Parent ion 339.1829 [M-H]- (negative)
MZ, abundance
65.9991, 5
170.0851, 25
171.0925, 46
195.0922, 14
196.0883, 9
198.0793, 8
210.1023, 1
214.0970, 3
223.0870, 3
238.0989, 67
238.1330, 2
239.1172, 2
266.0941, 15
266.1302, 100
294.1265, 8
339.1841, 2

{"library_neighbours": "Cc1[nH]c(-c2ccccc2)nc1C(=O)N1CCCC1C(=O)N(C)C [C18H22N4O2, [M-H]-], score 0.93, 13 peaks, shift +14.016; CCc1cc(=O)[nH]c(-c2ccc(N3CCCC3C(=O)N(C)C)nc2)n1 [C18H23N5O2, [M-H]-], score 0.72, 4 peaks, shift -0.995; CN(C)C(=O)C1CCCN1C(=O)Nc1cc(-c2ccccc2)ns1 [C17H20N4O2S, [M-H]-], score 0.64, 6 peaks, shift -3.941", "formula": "C19H24N4O2", "fragments": "266.1302 C16H16N3O-; 238.0989 C14H12N3O-; 171.0925 C11H11N2-", "groups": "amide, benzene ring, pyrrolidine, imidazole", "name": "N,N-dimethyl-1-[5-methyl-2-(3-methylphenyl)-1H-imidazole-4-carbonyl]pyrrolidine-2-carboxamide", "smiles": "Cc1cccc(-c2nc(C(=O)N3CCCC3C(=O)N(C)C)c(C)[nH]2)c1", "instrument": "Bruker timsTOF Pro 2", "collision_energy": "40 eV", "ccs": "188.3"}
